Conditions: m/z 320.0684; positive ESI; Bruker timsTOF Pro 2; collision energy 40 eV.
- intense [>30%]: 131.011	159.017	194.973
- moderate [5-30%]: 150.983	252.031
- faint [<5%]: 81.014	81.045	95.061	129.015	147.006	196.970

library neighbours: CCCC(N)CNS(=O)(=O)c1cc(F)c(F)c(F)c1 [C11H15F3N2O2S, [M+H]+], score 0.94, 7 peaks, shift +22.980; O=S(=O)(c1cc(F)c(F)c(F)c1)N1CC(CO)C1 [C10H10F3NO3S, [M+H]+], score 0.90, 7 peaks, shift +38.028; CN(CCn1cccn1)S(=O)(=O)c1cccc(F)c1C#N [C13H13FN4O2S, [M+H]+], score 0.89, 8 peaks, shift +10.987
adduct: [M+H]+
neutral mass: 319.0602
formula: C12H12F3N3O2S
precursor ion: C12H13F3N3O2S+
rdbe: 7
smiles: CN(CCn1cccn1)S(=O)(=O)c1cc(F)c(F)c(F)c1
